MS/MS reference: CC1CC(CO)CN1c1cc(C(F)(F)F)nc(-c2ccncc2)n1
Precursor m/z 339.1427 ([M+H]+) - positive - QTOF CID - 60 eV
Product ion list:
> 30 % at m/z 105.045; 131.061; 213.051; 226.059; 265.070; 267.085; 307.116.
5–30 % at m/z 225.052; 253.070; 281.102; 293.101.
Ion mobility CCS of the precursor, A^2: 184.5
